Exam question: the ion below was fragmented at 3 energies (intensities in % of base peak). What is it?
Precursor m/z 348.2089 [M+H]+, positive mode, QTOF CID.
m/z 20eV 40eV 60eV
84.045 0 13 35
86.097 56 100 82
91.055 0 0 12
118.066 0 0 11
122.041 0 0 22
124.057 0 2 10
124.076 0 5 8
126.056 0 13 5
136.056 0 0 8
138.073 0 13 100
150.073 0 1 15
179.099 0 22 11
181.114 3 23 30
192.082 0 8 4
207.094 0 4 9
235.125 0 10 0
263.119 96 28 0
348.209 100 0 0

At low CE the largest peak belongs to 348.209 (C19H27FN3O2+); by high CE, 138.073 (C8H9FN+) is largest.
FRAGMENTS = 263.119 C14H16FN2O2+; 235.125 C13H16FN2O+; 181.114 C10H14FN2+; 179.099 C10H12FN2+; 150.073 C9H9FN+; 138.073 C8H9FN+; 126.056 C6H8NO2+; 122.041 C7H5FN+
FORMULA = C19H26FN3O2
SMILES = CC(C)CN1CC(C(=O)N2CCN(c3ccccc3F)CC2)CC1=O
